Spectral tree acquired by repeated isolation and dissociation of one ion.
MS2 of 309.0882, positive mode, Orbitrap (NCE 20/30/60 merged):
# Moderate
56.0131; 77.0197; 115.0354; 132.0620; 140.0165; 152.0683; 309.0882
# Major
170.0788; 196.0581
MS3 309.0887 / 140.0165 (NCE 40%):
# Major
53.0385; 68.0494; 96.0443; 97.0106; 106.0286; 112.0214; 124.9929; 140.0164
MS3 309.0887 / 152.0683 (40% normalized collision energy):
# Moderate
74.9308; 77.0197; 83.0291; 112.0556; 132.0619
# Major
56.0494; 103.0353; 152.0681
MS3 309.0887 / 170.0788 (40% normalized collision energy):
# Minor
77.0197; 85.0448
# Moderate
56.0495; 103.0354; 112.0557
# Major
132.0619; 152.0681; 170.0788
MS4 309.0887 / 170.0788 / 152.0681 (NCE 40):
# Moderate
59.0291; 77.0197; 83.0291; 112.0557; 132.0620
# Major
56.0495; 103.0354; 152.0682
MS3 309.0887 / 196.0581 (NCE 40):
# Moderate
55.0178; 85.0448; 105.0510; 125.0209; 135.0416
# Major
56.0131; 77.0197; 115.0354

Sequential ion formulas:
C12H16F3N2O2S+, minus C6H10F3NO gives C6H6NOS+
C12H16F3N2O2S+, minus C6H7NO2S gives C6H9F3N+
C12H16F3N2O2S+, minus C6H5NOS gives C6H11F3NO+, minus H2O gives C6H9F3N+
C12H16F3N2O2S+, minus C5H7NS gives C7H9F3NO2+
1. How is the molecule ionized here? [M+H]+
2. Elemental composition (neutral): C12H15F3N2O2S
3. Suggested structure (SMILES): Cc1cscc1NC(=O)N1CCC(O)(C(F)(F)F)CC1
